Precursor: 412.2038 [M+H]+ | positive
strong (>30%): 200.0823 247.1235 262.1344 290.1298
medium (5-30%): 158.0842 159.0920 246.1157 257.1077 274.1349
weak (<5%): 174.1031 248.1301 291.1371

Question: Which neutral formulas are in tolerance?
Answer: C15H33N5O4S2 (-2.1 ppm), C15H30F5N3O2S (-3.3 ppm), C26H25N3O2 (+4.5 ppm); 46 CHNOPSFCl formulas within 5 ppm
Question: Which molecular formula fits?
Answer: C26H25N3O2
Question: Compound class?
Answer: Quinolines and derivatives / Aminoquinolines and derivatives
Question: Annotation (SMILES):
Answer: CCc1ccc(OCc2ccccc2C(=O)Nc2ccc3nc(C)cc(N)c3c2)cc1
Question: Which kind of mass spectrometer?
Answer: Orbitrap ID-X
Question: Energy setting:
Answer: NCE 60
